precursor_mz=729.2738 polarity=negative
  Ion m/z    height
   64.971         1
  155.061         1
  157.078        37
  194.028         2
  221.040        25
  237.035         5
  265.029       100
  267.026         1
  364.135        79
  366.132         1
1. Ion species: [2M-H]-
2. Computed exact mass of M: 365.1409
3. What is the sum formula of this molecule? C17H23N3O4S
4. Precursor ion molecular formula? C34H45N6O8S2-
5. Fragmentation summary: 157.078 C10H9N2-
6. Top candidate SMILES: CC1CCN(S(=O)(=O)NC(Cc2c[nH]c3ccccc23)C(=O)O)CC1
7. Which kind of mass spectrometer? Bruker timsTOF Pro 2
8. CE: 40 eV
9. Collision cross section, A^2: 250.5
